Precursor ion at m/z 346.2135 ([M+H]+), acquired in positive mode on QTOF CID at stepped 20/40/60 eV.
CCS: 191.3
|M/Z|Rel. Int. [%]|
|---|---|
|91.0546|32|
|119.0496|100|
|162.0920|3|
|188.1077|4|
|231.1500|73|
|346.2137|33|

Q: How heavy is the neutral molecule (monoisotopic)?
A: 345.2052
Q: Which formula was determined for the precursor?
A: C19H28N3O3+
Q: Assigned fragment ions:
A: 231.1500 C14H19N2O+; 188.1077 C12H14NO+; 162.0920 C10H12NO+; 119.0496 C8H7O+; 91.0546 C7H7+
Q: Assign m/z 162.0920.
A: C10H12NO+
Q: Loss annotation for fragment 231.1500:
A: C5H9NO2
Q: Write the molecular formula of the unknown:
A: C19H27N3O3
Q: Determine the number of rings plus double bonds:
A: 8
Q: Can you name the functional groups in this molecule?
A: amide, tertiary amine, benzene ring, piperazine, morpholine
Q: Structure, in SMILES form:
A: Cc1ccc(C(=O)N2CCN(C(C)C(=O)N3CCOCC3)CC2)cc1
